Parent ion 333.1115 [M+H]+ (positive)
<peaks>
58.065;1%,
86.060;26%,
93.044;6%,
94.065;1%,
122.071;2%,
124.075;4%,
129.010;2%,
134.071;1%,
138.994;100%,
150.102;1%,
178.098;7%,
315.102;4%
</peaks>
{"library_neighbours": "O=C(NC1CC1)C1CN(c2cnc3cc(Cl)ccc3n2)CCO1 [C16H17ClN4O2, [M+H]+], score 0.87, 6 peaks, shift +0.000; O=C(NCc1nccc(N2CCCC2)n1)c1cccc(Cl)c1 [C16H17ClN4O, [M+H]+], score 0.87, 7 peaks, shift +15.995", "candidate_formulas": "C9H16F4N6OS (-0.1 ppm), C16H17ClN4O2 (+0.7 ppm), C16H16F4O3 (+2.0 ppm), C14H21FN2O2S2 (+4.1 ppm); 40 CHNOPSFCl formulas within 5 ppm", "formula": "C16H17ClN4O2", "smiles": "O=C(NCc1nccc(N2CCOCC2)n1)c1ccccc1Cl", "instrument": "Orbitrap ID-X", "collision_energy": "NCE 60"}
